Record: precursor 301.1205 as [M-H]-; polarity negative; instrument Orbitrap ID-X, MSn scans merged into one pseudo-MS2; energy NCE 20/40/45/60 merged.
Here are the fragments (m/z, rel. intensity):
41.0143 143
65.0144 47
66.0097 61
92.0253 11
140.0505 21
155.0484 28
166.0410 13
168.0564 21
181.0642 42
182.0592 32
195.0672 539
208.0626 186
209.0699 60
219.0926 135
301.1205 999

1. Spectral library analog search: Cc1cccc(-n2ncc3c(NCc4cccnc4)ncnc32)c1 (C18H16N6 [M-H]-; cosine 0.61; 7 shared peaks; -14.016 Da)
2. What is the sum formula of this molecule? C17H14N6
3. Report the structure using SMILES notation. c1ccc(-c2cc(NCc3cccnc3)n3ncnc3n2)cc1
